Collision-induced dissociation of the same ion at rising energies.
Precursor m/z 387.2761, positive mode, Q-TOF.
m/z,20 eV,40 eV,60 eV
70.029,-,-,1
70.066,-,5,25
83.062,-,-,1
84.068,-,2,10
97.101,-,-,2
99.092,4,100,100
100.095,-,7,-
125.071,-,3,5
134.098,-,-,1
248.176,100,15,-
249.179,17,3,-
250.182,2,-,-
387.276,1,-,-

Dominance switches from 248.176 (C14H22N3O+) to 99.092 (C5H11N2+) across the collision energy range.
{"adduct": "[M+H]+", "formula": "C22H34N4O2", "smiles": "CCc1ccccc1NC(=O)CN1CCN(C(=O)NC2CCC(C)CC2)CC1", "name": "4-{[(2-ethylphenyl)carbamoyl]methyl}-N-(4-methylcyclohexyl)piperazine-1-carboxamide"}
